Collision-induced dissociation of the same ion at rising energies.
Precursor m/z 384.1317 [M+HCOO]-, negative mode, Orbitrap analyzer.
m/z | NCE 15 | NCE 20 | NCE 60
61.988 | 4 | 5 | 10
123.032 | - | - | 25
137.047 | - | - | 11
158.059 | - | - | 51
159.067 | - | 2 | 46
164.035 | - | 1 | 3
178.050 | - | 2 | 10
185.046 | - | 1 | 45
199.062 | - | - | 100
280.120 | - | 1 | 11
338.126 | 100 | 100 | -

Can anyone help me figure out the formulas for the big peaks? 338.126 C17H16N5O3-
What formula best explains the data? C17H17N5O3
Proposed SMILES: COc1cn(CC(=O)Nc2cccc(-c3ncn[nH]3)c2)c(C)cc1=O
